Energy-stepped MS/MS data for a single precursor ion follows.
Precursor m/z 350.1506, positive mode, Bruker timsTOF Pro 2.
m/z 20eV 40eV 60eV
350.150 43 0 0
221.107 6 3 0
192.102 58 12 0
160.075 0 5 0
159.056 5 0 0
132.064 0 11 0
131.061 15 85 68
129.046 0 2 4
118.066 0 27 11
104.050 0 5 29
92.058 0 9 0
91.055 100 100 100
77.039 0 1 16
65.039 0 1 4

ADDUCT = [M+H]+
FRAGMENTS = 192.102 C11H14NO2+, 131.061 C8H7N2+, 118.066 C8H8N+, 104.050 C7H6N+, 91.055 C7H7+, 77.039 C6H5+
FORMULA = C20H19N3O3
SMILES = C(=O)(CCN(Cc1ccccc1)C(=O)c1cnc2ccccc2n1)OC
